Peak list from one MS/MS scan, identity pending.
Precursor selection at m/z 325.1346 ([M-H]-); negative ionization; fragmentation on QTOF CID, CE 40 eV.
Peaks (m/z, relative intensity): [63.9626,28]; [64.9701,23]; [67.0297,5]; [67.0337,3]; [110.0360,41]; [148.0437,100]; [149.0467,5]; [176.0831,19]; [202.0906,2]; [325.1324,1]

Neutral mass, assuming [M-H]-: 325.1346 + 1.0073 = 326.1419 Da.
43 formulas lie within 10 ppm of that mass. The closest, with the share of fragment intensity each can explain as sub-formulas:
C11H23FN4O4S -1.6 ppm, 89%
C14H22N4O3S +1.9 ppm, 100%
C12H27N2O4PS -3.2 ppm, 100%
C13H27ClN2O3S -3.7 ppm, 100%
Fragment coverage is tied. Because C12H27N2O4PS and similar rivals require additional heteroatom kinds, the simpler C14H22N4O3S is chosen (+1.9 ppm; RDBE 6).
Annotated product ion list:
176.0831 C9H10N3O-, loss of C5H11NO2S
148.0437 C5H10NO2S-, loss of C9H11N3O
110.0360 C4H4N3O-, loss of C10H17NO2S
67.0297 C3H3N2-, loss of C11H18N2O3S
64.9701 HO2S-, loss of C14H20N4O
63.9626 O2S-, loss of C14H21N4O
Give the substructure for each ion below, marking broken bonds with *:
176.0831 *C1CCCN(C(=O)c2cc[nH]n2)C1
148.0437 *S(=O)(=O)NC1CCCC1
110.0360 *N(*)C(=O)c1cc[nH]n1
67.0297 *c1cc[nH]n1
It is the C14H22N4O3S compound drawn as O=C(c1cc[nH]n1)N1CCCC(S(=O)(=O)NC2CCCC2)C1.
